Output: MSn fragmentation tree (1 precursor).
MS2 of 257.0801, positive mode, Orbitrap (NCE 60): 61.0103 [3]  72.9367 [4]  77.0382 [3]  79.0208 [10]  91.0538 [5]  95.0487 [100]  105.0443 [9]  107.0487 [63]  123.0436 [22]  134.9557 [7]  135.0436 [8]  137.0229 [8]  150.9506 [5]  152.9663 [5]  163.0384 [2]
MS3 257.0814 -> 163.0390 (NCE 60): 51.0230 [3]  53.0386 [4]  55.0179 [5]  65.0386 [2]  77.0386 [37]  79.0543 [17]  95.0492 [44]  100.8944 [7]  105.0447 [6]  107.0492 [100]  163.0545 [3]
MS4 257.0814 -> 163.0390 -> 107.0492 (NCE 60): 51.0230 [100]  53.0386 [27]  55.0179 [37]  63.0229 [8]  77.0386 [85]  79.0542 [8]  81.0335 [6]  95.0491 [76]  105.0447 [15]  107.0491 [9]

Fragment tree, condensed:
C15H13O4+ -(C6H6O)-> C9H7O3+ -(C2O2)-> C7H7O+
Adduct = [M+H]+
Formula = C15H12O4
Np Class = Shikimates and Phenylpropanoids; Isoflavonoids; Isoflavanones
Smiles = O=C1c2ccc(O)cc2OCC1c1ccc(O)cc1
Name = s-dihydrodaidzein
